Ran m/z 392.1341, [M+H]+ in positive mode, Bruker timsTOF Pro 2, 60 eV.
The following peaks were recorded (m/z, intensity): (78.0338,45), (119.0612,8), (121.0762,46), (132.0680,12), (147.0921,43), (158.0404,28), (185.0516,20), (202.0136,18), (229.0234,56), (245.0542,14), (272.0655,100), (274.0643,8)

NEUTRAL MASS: 391.1267
PRECURSOR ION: C21H19FN5S+
FRAGMENTS: 272.0655 C14H11FN3S+; 229.0234 C12H6FN2S+; 121.0762 C7H9N2+
FORMULA: C21H18FN5S
RDBE: 15
GROUPS: benzene ring, pyridine, piperazine, thiophene, pyrimidine, aryl fluoride
NAME: 1-[5-(4-fluorophenyl)thieno[2,3-d]pyrimidin-4-yl]-4-(pyridin-2-yl)piperazine
SMILES: Fc1ccc(-c2csc3ncnc(N4CCN(c5ccccn5)CC4)c23)cc1
